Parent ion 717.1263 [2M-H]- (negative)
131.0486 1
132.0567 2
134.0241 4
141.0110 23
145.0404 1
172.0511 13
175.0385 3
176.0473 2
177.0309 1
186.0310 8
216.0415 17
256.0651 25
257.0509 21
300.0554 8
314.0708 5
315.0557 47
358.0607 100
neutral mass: 359.0673
formula: C17H14ClN3O4
groups: amide; benzene ring; aryl chloride
smiles: Cc1c(Cl)cccc1OCC(=O)Nc1cccc(-c2noc(=O)[nH]2)c1
name: 2-(3-chloro-2-methylphenoxy)-N-[3-(5-oxo-4,5-dihydro-1,2,4-oxadiazol-3-yl)phenyl]acetamide
instrument: Bruker timsTOF Pro 2
collision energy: 60 eV
ccs: 271.2
